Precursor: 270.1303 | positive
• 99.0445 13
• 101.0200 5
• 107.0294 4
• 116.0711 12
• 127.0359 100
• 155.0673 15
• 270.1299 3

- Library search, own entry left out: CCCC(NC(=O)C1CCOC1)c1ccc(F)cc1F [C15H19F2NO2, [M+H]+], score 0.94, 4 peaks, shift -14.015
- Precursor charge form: [M+H]+
- Monoisotopic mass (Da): 269.1227
- What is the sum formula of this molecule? C14H17F2NO2
- What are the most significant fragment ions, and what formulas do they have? 155.0673 C9H9F2+; 127.0359 C7H5F2+; 116.0711 C5H10NO2+; 107.0294 C7H4F+; 99.0445 C5H7O2+
- Give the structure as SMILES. CCC(NC(=O)C1CCOC1)c1cc(F)ccc1F
- MS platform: Bruker timsTOF Pro 2
- Which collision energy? stepped 20/40/60 eV
- CCS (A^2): 159.5
